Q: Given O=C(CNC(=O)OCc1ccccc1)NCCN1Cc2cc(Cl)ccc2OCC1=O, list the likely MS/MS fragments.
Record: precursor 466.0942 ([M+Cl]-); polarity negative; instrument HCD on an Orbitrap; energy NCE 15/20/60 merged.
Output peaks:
ProductMz	INTENSITY
99.0191	100
322.0578	97
466.0914	87
180.0206	16
178.0054	14
